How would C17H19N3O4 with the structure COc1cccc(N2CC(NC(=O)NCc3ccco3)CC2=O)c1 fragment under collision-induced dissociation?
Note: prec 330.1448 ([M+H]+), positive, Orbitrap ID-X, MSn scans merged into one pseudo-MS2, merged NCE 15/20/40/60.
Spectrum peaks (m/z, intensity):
>30% | 190.0861
5-30% | 77.0385, 81.0332, 108.0569, 118.0650, 119.0728, 130.0650, 131.0729, 132.0443, 134.0599, 146.0599, 147.0677, 148.0756, 162.0913, 202.0862, 207.1128, 262.1187, 330.1443
<5% | 95.0490, 104.0493
